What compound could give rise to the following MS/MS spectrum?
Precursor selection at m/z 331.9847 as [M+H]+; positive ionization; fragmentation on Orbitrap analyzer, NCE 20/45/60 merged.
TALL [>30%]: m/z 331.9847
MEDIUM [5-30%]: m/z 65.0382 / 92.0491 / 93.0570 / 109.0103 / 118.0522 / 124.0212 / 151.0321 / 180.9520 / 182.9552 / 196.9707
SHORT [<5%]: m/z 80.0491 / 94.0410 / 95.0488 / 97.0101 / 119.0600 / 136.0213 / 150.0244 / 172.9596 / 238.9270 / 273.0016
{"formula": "C14H10BrN3S", "groups": "aniline nitrogen, benzene ring, aryl bromide", "smiles": "Brc1ccc(-c2nnc(Nc3ccccc3)s2)cc1", "name": "5-(4-bromophenyl)-N-phenyl-1,3,4-thiadiazol-2-amine"}
